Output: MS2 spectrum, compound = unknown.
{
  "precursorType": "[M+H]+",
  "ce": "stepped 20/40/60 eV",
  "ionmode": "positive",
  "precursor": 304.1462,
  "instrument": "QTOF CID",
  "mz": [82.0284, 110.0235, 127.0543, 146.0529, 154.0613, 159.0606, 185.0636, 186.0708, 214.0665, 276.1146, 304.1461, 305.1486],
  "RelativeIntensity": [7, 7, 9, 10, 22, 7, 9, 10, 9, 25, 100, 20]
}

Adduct [M+H]+ -> M = 304.1462 - 1.0073 = 303.1389 Da
Formula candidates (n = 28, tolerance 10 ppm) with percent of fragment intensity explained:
C7H20F2N7O2P +1.7 ppm, 44%
C16H18FN3O2 +2.0 ppm, 73%
C9H15F2N9O +7.1 ppm, 32%
C11H21N5O3S +8.0 ppm, 42%
C13H22FN3O2S -9.1 ppm, 36%
We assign C16H18FN3O2, which fits the MS/MS peaks best (+2.0 ppm; RDBE = 9).
Interpreting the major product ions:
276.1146 C14H15FN3O2+, loss of ethylene (C2H4)
154.0613 C6H8N3O2+, loss of C10H11F
146.0529 C10H7F+, loss of C6H12N3O2
127.0543 C10H7+, loss of C6H12FN3O2
82.0284 C4H4NO+, loss of C12H15FN2O
Cleavage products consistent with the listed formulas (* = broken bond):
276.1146 *Oc1cc(N2CC(O)CC2c2ccc(F)cc2)ncn1
82.0284 *C1CC(O)CN1*
Annotation: CCOc1cc(N2CC(O)CC2c2ccc(F)cc2)ncn1, C16H18FN3O2
